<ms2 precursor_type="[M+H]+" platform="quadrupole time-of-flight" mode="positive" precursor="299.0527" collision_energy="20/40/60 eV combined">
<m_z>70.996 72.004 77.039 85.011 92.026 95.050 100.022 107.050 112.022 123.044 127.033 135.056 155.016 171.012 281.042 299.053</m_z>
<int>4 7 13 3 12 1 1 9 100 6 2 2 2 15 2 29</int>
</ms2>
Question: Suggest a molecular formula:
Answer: C12H14N2O3S2
Question: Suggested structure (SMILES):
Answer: O=S(=O)(NCc1nc(C)cs1)c1ccc(OC)cc1
